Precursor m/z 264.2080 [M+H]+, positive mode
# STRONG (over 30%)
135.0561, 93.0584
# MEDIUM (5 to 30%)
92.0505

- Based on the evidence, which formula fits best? C15H25N3O
- Name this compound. 3,3-bis(2-methylpropyl)-1-[(pyridin-3-yl)methyl]urea
- Deduced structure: C(=O)(NCc1cccnc1)N(CC(C)C)CC(C)C
- Instrument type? Bruker timsTOF Pro 2
- CE: 60 eV
